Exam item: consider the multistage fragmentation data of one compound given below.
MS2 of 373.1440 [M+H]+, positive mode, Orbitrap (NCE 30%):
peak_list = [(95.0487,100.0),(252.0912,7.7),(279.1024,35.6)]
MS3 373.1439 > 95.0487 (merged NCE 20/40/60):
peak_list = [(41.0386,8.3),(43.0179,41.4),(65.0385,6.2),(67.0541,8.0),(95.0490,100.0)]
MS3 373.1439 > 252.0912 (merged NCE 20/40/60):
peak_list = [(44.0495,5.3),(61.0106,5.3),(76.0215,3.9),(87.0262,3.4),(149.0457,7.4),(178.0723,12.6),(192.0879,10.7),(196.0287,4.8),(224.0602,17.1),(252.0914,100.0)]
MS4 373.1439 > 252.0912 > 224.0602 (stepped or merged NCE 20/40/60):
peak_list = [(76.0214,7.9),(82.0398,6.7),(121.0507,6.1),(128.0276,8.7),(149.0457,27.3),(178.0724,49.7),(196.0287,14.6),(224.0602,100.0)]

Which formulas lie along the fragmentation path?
C17H21N6O2S+ -(C11H14N6OS)-> C6H7O+
1. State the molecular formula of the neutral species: C17H20N6O2S
2. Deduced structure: Cc1ccc(CNC(=O)c2nc(N3CCSCC3)c3cnn(C)c3n2)o1
3. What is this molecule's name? 1-METHYL-N-[(5-METHYLFURAN-2-YL)METHYL]-4-(THIOMORPHOLIN-4-YL)-1H-PYRAZOLO[3,4-D]PYRIMIDINE-6-CARBOXAMIDE
